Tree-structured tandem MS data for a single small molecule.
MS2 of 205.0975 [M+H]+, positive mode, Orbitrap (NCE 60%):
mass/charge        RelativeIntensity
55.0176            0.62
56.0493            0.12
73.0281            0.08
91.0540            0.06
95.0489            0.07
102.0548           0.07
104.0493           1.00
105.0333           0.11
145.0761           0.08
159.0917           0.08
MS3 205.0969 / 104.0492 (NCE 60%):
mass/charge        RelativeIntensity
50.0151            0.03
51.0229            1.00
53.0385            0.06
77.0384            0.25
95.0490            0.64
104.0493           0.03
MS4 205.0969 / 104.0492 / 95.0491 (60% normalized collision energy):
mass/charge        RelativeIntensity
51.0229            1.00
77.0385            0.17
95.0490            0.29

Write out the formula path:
C11H13N2O2+, minus C4H7NO2 gives C7H6N+
1. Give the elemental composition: C11H12N2O2
2. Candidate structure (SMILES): O=C(O)C1CN=C(c2ccccc2)NC1
